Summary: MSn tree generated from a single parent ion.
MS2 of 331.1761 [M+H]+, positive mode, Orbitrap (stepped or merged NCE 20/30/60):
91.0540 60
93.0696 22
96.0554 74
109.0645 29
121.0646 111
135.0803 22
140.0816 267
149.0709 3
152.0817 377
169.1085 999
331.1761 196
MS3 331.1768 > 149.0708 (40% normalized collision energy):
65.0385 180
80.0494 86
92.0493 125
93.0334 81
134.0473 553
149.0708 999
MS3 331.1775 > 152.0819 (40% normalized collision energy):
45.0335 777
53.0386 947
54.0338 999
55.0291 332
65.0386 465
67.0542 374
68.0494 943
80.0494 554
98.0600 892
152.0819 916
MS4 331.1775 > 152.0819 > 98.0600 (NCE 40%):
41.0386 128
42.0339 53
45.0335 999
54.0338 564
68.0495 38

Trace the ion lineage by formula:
C17H23N4O3+ -(C10H13NO2)-> C7H10N3O+ -(C2H2N2)-> C5H8NO+
{"formula": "C17H22N4O3", "smiles": "COc1ccccc1CCC(=O)NCc1nnc2n1CCOCC2"}
